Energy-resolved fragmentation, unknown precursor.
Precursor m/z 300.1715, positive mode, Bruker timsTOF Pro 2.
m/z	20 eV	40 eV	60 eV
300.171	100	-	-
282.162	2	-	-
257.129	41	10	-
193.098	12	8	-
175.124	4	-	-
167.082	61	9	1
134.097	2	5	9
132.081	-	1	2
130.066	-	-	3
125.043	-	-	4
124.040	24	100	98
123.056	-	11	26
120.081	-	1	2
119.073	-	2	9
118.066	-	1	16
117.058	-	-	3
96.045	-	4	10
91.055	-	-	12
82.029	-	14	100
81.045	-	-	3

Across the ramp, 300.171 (C17H22N3O2+) is the base peak at the low end and 82.029 (C4H4NO+) at the high end.
{"adduct": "[M+H]+", "fragments": "257.129 C15H17N2O2+, 193.098 C10H13N2O2+, 167.082 C8H11N2O2+, 124.040 C6H6NO2+, 123.056 C6H7N2O+, 118.066 C8H8N+, 91.055 C7H7+, 82.029 C4H4NO+", "formula": "C17H21N3O2", "smiles": "Cc1cccc(N2CCN(C(=O)c3nc(C)oc3C)CC2)c1"}
